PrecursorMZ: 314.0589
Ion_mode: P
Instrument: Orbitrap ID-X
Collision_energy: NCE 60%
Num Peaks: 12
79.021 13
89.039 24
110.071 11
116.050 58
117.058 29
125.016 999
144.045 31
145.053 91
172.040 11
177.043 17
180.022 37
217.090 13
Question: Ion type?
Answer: [M+H]+
Question: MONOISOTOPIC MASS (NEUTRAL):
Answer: 313.0506
Question: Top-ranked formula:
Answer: C17H12ClNO3
Question: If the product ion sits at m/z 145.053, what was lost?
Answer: C8H6ClO2
Question: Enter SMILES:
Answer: O=C(OCc1ccc(Cl)cc1)c1cc(=O)[nH]c2ccccc12
